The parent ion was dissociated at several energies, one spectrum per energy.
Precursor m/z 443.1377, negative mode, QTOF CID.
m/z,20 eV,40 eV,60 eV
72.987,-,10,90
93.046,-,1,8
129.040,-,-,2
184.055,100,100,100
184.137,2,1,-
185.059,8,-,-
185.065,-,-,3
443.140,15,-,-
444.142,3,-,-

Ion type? [M-H]-
What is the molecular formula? C19H23F3N4O3S
Predicted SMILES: O=C(NCC(CO)Cc1ccccc1C(F)(F)F)Nc1nnc(C2CCOCC2)s1
Common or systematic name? 1-(3-hydroxy-2-{[2-(trifluoromethyl)phenyl]methyl}propyl)-3-[5-(oxan-4-yl)-1,3,4-thiadiazol-2-yl]urea
